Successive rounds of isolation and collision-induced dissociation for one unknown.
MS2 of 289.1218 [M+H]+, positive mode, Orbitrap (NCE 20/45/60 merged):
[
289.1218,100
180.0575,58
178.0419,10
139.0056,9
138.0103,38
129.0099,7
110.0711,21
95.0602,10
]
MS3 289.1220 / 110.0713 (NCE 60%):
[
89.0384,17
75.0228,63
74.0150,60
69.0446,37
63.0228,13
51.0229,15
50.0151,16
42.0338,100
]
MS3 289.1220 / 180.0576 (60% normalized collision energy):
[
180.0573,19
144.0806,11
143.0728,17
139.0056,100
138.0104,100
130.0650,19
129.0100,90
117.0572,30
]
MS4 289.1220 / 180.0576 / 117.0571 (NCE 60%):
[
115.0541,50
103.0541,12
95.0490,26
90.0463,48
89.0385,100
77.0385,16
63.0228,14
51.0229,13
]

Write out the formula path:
C15H18ClN4+, minus C10H10ClN gives C5H8N3+
C15H18ClN4+, minus C5H7N3 gives C10H11ClN+, minus C2H4Cl gives C8H7N+
{"formula": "C15H17ClN4", "smiles": "c1(NC2CCN(c3ccc(Cl)cc3)C2)ccnc(C)n1"}
